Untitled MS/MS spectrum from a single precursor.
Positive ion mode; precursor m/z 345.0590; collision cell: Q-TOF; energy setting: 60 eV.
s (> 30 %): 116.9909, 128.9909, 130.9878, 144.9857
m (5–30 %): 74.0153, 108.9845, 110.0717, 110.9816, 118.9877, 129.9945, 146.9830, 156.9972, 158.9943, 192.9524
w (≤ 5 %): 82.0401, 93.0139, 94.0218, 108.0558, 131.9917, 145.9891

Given [M+H]+, one obtains M = 345.0590 - 1.0073 = 344.0517 Da.
Taking C13H14ClFN4O2S from the 126 candidates at 10 ppm (+2.1 ppm error, RDBE 8).
Candidate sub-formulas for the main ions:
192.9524 C6H3ClFO2S+, loss of C7H12N4
128.9909 C6H3ClF+, loss of C7H12N4O2S
110.0717 C5H8N3+, loss of C8H7ClFNO2S
93.0139 C6H2F+, loss of C7H13ClN4O2S
82.0401 C3H4N3+, loss of C10H11ClFNO2S
Fragment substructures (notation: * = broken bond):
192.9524 *S(=O)(=O)c1c(F)cccc1Cl
128.9909 *c1c(F)cccc1Cl
110.0717 *n1cnnc1C1CC1
93.0139 *c1cccc(F)c1*
Note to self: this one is O=S(=O)(NCCn1cnnc1C1CC1)c1c(F)cccc1Cl, C13H14ClFN4O2S.
